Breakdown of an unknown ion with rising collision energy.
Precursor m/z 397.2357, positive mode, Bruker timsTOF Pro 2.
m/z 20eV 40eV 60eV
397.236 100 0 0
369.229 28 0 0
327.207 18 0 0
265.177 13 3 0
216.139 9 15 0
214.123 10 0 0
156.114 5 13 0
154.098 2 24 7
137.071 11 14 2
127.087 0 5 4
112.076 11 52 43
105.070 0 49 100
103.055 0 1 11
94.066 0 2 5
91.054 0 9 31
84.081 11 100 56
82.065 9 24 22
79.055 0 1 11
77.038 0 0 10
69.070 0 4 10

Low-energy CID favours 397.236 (C21H29N6O2+), whereas high-energy CID favours 105.070 (C8H9+).
1. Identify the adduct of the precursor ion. [M+H]+
2. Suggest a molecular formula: C21H28N6O2
3. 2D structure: O=C(NC1CCN(C(=O)CCc2ccccc2)CC1)C1CCc2nnnn2CC1
